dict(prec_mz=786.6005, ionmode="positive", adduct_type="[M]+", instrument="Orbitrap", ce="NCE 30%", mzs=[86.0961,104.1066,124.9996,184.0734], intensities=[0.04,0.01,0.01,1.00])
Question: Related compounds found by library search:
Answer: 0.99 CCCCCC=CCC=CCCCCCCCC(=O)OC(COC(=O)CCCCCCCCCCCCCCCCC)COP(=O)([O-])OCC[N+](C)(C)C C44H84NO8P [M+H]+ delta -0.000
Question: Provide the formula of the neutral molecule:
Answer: C44H85NO8P+
Question: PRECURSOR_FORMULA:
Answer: C44H85NO8P+
Question: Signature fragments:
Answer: 184.0734 = phosphocholine head group
Question: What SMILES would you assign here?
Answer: OP(=O)(OCC[N+](C)(C)C)OCC(COC(=O)CCCCCCCC=CCCCCCCCC)OC(=O)CCCCCCCC=CCCCCCCCC
